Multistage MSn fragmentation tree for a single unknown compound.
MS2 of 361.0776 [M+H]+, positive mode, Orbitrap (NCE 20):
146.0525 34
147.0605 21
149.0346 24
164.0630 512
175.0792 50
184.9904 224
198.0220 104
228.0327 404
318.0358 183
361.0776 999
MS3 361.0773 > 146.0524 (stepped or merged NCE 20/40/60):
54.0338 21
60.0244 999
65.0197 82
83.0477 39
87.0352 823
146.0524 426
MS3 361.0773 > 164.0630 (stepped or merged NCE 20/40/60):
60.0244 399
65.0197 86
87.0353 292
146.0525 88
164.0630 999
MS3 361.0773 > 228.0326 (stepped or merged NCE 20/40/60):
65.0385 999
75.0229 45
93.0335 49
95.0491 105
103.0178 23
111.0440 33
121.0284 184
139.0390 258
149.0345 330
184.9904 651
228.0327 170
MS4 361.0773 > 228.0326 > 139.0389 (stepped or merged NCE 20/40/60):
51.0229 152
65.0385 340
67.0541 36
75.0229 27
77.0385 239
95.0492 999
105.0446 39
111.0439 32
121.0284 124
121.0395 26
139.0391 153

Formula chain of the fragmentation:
C13H15F2N4O4S+ -(C8H9NO4S)-> C5H6F2N3+
C13H15F2N4O4S+ -(C4H5F2N3)-> C9H10NO4S+
{"formula": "C13H14F2N4O4S", "smiles": "CN(Cc1ncnn1CC(F)F)S(=O)(=O)c1ccc(C(=O)O)cc1"}
